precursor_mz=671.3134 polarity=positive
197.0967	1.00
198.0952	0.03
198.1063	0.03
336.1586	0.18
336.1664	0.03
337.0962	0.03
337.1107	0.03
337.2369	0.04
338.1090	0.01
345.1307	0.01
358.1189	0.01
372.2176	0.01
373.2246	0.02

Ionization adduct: [2M+H]+. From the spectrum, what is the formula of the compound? C21H21NO3. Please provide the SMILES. COc1ccc(C(NC(=O)c2cc(C)oc2C)c2ccccc2)cc1. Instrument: Bruker timsTOF Pro 2. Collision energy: 20/40/60 eV combined. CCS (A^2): 262.0.
